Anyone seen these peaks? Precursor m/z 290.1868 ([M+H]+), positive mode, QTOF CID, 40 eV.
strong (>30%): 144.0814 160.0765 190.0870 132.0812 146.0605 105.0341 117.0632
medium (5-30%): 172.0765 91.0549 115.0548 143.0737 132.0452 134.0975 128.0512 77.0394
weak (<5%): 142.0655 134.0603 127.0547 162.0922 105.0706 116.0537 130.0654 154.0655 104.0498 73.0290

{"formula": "C16H23N3O2", "smiles": "NC1CCCN(C(=O)c2ccccc2N2CCOCC2)C1"}
